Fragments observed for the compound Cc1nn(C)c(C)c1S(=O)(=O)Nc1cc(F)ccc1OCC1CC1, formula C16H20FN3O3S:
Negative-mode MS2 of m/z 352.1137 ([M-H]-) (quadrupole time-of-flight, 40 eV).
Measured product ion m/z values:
173.0307:100 172.0309:46 108.0684:17 297.0588:15[C12H12FN3O3S-] 109.0760:13[C6H9N2-] 218.0727:13 280.0550:12 217.0774:6 218.0859:6 109.0640:6 79.9807:5[H2NO2S-] 78.9727:4[HNO2S-] 233.0959:4 157.0081:4[C5H5N2O2S-] 203.0623:3 174.0298:2 296.0526:2[C12H11FN3O3S-] 232.0897:2 77.9644:2[NO2S-] 124.0325:2
CCS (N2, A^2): 189.6
